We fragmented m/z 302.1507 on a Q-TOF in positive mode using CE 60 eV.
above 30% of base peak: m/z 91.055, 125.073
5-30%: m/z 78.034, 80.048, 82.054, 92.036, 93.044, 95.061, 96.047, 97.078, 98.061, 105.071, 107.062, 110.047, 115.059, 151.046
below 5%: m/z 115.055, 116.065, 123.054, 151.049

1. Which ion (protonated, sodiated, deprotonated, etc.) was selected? [M+H]+
2. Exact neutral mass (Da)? 301.1426
3. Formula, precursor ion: C16H20N3O3+
4. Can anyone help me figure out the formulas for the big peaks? 125.073 C6H9N2O+, 95.061 C5H7N2+, 91.055 C7H7+
5. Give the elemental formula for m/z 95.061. C5H7N2+
6. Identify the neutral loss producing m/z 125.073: C10H11NO2
7. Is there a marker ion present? 91.055 = benzyl/tropylium
8. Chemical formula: C16H19N3O3
9. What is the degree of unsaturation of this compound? 9
10. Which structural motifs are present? alcohol, urea, benzene ring, pyridine
11. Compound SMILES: Cn1cccc(NC(=O)NC(CO)Cc2ccccc2)c1=O
12. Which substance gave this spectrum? 1-[(2S)-1-hydroxy-3-phenylpropan-2-yl]-3-(1-methyl-2-oxo-1,2-dihydropyridin-3-yl)urea
